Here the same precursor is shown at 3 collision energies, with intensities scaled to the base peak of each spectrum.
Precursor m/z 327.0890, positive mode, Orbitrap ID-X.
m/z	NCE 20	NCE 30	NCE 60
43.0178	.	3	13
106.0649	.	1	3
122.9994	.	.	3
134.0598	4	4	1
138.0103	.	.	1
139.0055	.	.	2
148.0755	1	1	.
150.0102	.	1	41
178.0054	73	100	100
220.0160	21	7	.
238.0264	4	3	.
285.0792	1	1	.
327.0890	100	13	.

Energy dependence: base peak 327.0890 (C18H16ClN2O2+) at low CE -> 178.0054 (C9H5ClNO+) at high CE.
{"adduct": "[M+H]+", "formula": "C18H15ClN2O2", "smiles": "Cc1onc(-c2ccccc2Cl)c1C(=O)N(C)c1ccccc1"}
